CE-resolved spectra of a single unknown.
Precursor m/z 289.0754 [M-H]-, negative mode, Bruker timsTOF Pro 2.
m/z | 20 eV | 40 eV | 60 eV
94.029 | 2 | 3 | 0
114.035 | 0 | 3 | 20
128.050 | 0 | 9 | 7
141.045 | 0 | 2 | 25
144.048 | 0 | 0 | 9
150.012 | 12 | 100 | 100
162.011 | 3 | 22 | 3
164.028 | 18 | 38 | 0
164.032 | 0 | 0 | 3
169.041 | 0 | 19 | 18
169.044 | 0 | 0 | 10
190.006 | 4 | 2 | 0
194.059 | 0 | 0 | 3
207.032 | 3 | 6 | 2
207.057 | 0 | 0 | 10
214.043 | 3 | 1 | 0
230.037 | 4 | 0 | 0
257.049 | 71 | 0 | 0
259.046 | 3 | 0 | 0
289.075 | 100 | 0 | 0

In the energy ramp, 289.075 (C15H14ClN2O2-) starts as the base peak and 150.012 (C8H5ClN-) ends as it.
FORMULA: C15H15ClN2O2
SMILES: C#CC(COC)NC(=O)Cc1c[nH]c2cccc(Cl)c12
